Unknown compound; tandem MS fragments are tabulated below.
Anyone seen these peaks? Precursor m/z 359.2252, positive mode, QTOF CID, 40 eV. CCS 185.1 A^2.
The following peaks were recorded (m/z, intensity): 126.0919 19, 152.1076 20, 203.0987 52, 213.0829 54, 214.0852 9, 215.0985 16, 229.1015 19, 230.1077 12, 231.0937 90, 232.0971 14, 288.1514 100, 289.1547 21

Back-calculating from [M+H]+, 359.2252 - 1.0073 yields a neutral mass of 358.2179 Da.
We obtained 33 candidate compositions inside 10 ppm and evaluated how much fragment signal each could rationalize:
C11H30N6O7 +0.9 ppm, 66%
C20H27FN4O +2.9 ppm, 85%
C10H25F3N10O +4.0 ppm, 78%
C15H30N6O2S +7.9 ppm, 69%
Result: C20H27FN4O explains the most MS/MS signal at +2.9 ppm, RDBE 9.
Main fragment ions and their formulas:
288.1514 C16H19FN3O+, loss of pyrrolidine (C4H9N)
231.0937 C13H12FN2O+, loss of C7H16N2
215.0985 C13H12FN2+, loss of C7H16N2O
213.0829 C13H10FN2+, loss of C7H18N2O
203.0987 C12H12FN2+, loss of C8H16N2O
152.1076 C9H14NO+, loss of C11H14FN3
126.0919 C7H12NO+, loss of C13H16FN3
Substructures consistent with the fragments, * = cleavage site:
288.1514 *CCCNC(=O)C1CCN(c2ccc(F)cc2C#N)CC1
231.0937 *C(=O)C1CCN(c2ccc(F)cc2C#N)CC1
203.0987 *C1CCN(c2ccc(F)cc2C#N)CC1
ID: N#Cc1cc(F)ccc1N1CCC(C(=O)NCCCN2CCCC2)CC1  FORMULA: C20H27FN4O
